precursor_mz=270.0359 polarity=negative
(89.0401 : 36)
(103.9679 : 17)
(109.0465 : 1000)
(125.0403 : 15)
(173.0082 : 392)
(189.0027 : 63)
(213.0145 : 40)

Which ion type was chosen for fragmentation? [M-H]-
What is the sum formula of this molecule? C10H10FN3O3S
Label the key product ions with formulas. 173.0082 C7H6FO2S-; 109.0465 C7H6F-; 89.0401 C7H5-
Functional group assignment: sulfonamide; benzene ring; aryl fluoride
What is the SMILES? Cc1cc(F)ccc1S(=O)(=O)Nc1nonc1C
Instrument: Bruker timsTOF Pro 2
Which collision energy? 40 eV
Collision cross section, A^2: 152.0
